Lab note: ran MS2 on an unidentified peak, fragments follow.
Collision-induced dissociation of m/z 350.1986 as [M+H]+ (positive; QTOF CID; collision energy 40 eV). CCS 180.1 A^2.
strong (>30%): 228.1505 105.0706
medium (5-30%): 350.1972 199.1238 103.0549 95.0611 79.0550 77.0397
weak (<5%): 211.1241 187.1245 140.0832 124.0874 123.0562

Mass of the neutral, [M+H]+ basis: 350.1986 - 1.0073 = 349.1913 Da
Tolerance 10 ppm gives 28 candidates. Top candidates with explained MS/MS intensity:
C17H24FN5O2 -0.2 ppm, 100%
C18H28N3O2P -1.7 ppm, 100%
C20H23N5O +3.0 ppm, 100%
C17H27N5OS -6.6 ppm, 100%
Tied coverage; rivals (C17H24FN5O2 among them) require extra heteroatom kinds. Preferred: C20H23N5O, +3.0 ppm, RDBE 12.
Interpretation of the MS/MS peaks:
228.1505 C14H18N3+, loss of C6H6N2O
199.1238 C13H15N2+, loss of C7H9N3O
105.0706 C8H9+, loss of C12H15N5O
95.0611 C5H7N2+, loss of C15H17N3O
79.0550 C6H7+, loss of C14H17N5O
Output: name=2-(1-methyl-1H-pyrazol-4-yl)-1-[1-(2-phenylethyl)-1H,4H,5H,6H,7H-imidazo[4,5-c]pyridin-5-yl]ethan-1-one; formula=C20H23N5O; smiles=c1ccccc1CCn1cnc2c1CCN(C(=O)Cc1cnn(C)c1)C2
